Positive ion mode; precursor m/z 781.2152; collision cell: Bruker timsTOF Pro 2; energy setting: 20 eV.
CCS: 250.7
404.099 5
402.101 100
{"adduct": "[2M+Na]+", "neutral_mass": "379.1121", "formula": "C18H22ClN3O2S"}
